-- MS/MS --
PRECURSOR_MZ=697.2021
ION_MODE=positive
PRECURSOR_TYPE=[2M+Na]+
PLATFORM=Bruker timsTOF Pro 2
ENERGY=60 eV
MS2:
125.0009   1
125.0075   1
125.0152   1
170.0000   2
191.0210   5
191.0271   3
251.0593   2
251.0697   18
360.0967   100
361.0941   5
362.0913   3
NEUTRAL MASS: 337.1060
PRECURSOR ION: C32H34F4N6NaO2S2+
FORMULA: C16H17F2N3OS
RDBE: 9
GROUPS: urea, benzene ring, thiazole, aryl fluoride
SMILES: CCC(NC(=O)N1CCc2c(F)ccc(F)c2C1)c1nccs1
